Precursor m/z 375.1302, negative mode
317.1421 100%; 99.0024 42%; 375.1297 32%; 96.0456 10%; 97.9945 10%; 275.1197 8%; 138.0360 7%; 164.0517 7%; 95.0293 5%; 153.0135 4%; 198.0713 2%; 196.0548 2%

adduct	[M-H]-
candidate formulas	C18H21FN4O2S (+1.5 ppm), C14H26F2O7S (+2.0 ppm), C22H26Cl2O (+3.7 ppm), C19H30Cl2OS (-5.2 ppm), C17H20F4N2O3 (-9.4 ppm); 113 CHNOPSFCl formulas within 10 ppm
formula	C18H21FN4O2S
smiles	CC(C(=O)Nc1nccs1)N1CCCN(C(=O)c2ccc(F)cc2)CC1
instrument	Bruker timsTOF Pro 2
collision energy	40 eV
ccs	186.4
